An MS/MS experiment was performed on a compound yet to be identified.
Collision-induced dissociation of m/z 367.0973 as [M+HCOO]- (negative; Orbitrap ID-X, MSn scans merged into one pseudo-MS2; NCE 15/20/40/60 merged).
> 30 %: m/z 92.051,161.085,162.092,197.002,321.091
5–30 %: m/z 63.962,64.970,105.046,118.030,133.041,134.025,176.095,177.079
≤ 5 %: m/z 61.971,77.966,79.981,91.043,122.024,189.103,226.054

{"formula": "C15H18N2O4S", "smiles": "CCCC(=O)Nc1ccc(S(=O)(=O)NCc2ccco2)cc1", "name": "N-(4-{[(2-furylmethyl)amino]sulfonyl}phenyl)butanamide"}
